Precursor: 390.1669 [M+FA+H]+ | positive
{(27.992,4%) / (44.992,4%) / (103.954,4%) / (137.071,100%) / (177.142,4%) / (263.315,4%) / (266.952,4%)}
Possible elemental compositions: C18H21N3O4 (+2.7 ppm), C16H18FN7O (-4.5 ppm), C15H25ClF3NO2 (+4.5 ppm), C19H22FN3S (+6.7 ppm); 51 CHNOPSFCl formulas within 10 ppm
From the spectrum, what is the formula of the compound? C18H21N3O4
Identify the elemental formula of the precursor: C19H24N3O6+
Compound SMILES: CC(CC(=O)N1CCc2c(C(=O)O)ccc(OC)c2C1)n1cccn1
Name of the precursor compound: 8-methoxy-2-[3-(1H-pyrazol-1-yl)butanoyl]-1,2,3,4-tetrahydroisoquinoline-5-carboxylic acid
MS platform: Bruker timsTOF Pro 2
Collision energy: 20 eV
CCS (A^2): 192.7
